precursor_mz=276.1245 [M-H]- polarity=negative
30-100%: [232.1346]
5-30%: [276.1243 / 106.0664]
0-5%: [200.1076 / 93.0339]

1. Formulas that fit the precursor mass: C15H19NO4 (+1.3 ppm), C12H20FNO5 (-2.8 ppm), C16H15N5 (-3.5 ppm), C13H24FNS2 (-5.9 ppm), C8H16FN7O3 (+6.9 ppm); 14 CHNOPSFCl formulas within 10 ppm
2. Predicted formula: C15H19NO4
3. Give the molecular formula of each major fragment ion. 232.1346 C14H18NO2-; 106.0664 C7H8N-; 93.0339 C6H5O-
4. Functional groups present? carboxylic acid; amide; methoxy; benzene ring
5. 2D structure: COC1(CC(=O)Nc2ccc(C(=O)O)c(C)c2)CCC1
6. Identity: 4-[2-(1-methoxycyclobutyl)acetamido]-2-methylbenzoic acid
7. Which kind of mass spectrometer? Bruker timsTOF Pro 2
8. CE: 20 eV
9. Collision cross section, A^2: 173.3
